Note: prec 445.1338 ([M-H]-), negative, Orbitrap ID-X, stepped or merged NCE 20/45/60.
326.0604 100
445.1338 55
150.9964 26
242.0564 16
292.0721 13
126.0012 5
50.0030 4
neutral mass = 446.1413
candidate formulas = C24H22N4O3S (-0.4 ppm), C14H28FN4O7PS (+2.3 ppm), C17H25ClFN6O3P (+2.8 ppm); 132 CHNOPSFCl formulas within 5 ppm
formula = C24H22N4O3S
rdbe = 16
groups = amide; imide; tertiary amine; benzene ring; thiazole
smiles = O=C(Nc1nc2c(s1)CN(Cc1ccccc1)CC2)c1cccc(N2C(=O)CCC2=O)c1
